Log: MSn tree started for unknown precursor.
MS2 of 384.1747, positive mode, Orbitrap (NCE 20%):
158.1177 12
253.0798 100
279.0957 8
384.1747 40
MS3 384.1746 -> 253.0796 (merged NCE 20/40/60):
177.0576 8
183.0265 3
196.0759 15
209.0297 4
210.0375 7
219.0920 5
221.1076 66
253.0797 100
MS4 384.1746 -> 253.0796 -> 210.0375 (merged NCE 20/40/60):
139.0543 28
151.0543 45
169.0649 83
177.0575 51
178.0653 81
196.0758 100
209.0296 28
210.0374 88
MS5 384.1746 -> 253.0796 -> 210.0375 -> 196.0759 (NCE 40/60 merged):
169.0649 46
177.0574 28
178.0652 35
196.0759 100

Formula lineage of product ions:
C21H26N3O2S+ -(C6H13NO2)-> C15H13N2S+ -(C2H5N)-> C13H8NS+
Which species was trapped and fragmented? [M+H]+. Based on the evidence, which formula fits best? C21H25N3O2S. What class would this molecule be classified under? Organoheterocyclic compounds > Benzothiazepines > Dibenzothiazepines. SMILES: OCCOCCN1CCN(C2=Nc3ccccc3Sc3ccccc32)CC1. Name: quetiapine.
